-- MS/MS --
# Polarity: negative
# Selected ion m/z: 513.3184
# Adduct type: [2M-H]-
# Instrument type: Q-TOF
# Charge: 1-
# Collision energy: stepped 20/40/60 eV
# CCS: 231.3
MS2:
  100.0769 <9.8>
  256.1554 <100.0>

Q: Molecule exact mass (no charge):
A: 257.1627
Q: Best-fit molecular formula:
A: C13H23NO4
Q: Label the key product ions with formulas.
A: 256.1554 C13H22NO4-; 100.0769 C5H10NO-
Q: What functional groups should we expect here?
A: carboxylic acid; amide
Q: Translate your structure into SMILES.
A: CC(C)(C)C(=O)NCC(CC1CCOC1)C(=O)O
